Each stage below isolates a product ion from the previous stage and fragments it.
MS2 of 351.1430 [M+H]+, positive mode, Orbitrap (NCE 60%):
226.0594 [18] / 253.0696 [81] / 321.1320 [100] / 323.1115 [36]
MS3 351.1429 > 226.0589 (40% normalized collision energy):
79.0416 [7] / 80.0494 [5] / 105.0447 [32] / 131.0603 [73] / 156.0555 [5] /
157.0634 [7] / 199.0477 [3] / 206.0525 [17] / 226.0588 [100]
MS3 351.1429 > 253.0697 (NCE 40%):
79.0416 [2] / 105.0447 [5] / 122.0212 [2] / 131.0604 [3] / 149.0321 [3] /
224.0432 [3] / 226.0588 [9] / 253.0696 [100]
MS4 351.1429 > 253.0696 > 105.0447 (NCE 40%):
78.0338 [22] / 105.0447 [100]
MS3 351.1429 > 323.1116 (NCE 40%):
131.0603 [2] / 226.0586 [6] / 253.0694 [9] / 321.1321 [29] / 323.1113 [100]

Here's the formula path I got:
C17H18F3N4O+ -(C7H11NO)-> C10H7F3N3+
C17H18F3N4O+ -(C6H10O)-> C11H8F3N4+
C17H18F3N4O+ -(C2H4)-> C15H14F3N4O+
Formula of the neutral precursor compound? C17H17F3N4O
Predicted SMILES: FC(F)(F)c1cc(N2CCC3(CCO3)CC2)nc(-c2ccncc2)n1
